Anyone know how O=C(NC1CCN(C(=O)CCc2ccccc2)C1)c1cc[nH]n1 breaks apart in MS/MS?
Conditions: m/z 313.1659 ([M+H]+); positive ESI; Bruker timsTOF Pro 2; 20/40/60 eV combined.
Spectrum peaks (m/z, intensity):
181.109; 100 C8H13N4O+
313.166; 40 C17H21N4O2+
105.070; 32 C8H9+
95.024; 27 C4H3N2O+
70.066; 20 C4H8N+
135.067; 11 C6H7N4+
91.055; 10 C7H7+
164.082; 8 C8H10N3O+
136.051; 5 C6H6N3O+
79.054; 4 C6H7+
Collision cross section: 172.9
